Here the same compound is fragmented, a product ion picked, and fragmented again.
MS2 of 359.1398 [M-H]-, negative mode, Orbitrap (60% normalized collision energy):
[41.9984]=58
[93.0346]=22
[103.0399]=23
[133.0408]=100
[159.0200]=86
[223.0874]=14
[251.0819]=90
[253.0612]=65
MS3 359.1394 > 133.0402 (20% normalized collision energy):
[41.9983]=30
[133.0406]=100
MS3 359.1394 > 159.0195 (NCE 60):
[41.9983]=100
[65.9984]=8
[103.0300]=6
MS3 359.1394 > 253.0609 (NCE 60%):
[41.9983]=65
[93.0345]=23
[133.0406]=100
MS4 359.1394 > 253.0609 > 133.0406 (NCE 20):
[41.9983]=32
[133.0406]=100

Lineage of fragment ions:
C22H19N2O3- -(C15H14O2)-> C7H5N2O-
C22H19N2O3- -(C14H16O)-> C8H3N2O2-
C22H19N2O3- -(C8H10)-> C14H9N2O3- -(C7H4O2)-> C7H5N2O-
Question: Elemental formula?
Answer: C22H20N2O3
Question: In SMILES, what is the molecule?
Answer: COc1ccccc1C(=O)Nc1cccc(NC(=O)c2cccc(C)c2)c1
